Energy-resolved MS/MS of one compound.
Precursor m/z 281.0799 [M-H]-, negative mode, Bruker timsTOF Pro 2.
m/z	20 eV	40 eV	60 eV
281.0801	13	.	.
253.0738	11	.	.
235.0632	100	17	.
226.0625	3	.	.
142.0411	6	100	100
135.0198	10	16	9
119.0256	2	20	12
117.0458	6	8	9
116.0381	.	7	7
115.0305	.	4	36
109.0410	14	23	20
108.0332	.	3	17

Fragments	135.0198 C6H3N2O2-, 119.0256 C6H3N2O-, 109.0410 C5H5N2O-
Formula	C13H10N6O2
Smiles	O=C(Nc1cnccc1O)c1cccc(-n2cnnn2)c1
Name	N-(4-hydroxypyridin-3-yl)-3-(1H-1,2,3,4-tetrazol-1-yl)benzamide
